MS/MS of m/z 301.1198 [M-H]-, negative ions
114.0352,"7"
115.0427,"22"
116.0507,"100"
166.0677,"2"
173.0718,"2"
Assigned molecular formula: C16H18N2O4
Identify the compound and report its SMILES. C1CC(N(CC(=O)O)C(=O)c2cccc3cc[nH]c23)CCO1
Instrument: Bruker timsTOF Pro 2
Collision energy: 60 eV
Collision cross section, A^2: 170.2
